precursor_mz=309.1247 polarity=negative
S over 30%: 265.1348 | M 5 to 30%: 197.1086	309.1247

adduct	[M-H]-
formula	C18H18N2O3
fragments	265.1348 C17H17N2O-; 197.1086 C13H13N2-
groups	carboxylic acid, amide, benzene ring, pyridine
smiles	Cc1ccc(Cc2ccccn2)cc1NC(=O)C1(C(=O)O)CC1
instrument	Orbitrap ID-X
collision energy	NCE 20%
